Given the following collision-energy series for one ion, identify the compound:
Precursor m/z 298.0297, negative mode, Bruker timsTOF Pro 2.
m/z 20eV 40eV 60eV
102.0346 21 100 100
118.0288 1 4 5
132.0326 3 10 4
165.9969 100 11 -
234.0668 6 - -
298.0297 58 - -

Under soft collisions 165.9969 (C7H4NO2S-) leads; under hard collisions 102.0346 (C7H4N-) leads.
Question: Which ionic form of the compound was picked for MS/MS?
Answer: [M-H]-
Question: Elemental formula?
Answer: C14H9N3O3S
Question: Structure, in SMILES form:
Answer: N#Cc1cccc(S(=O)(=O)Nc2noc3ccccc23)c1
Question: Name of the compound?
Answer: N-(1,2-benzoxazol-3-yl)-3-cyanobenzene-1-sulfonamide
